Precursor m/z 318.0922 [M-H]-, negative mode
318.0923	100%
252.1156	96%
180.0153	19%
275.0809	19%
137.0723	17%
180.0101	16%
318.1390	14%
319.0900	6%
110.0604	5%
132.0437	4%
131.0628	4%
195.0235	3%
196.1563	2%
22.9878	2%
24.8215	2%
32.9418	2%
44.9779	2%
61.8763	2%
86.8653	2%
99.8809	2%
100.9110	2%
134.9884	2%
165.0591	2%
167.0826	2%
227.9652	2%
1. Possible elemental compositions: C15H17N3O3S (+1.3 ppm), C13H22NO4PS (-3.9 ppm), C9H20Cl2FN5O2 (+5.2 ppm), C8H20ClFN5O3P (+5.8 ppm), C9H22ClN3O5S (+8.2 ppm); 59 CHNOPSFCl formulas within 10 ppm
2. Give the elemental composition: C15H17N3O3S
3. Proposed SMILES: Cc1cc(S(=O)(=O)N2CCCC3C(=O)NCC32)ccc1C#N
4. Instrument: Bruker timsTOF Pro 2
5. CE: 20 eV
6. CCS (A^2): 169.4
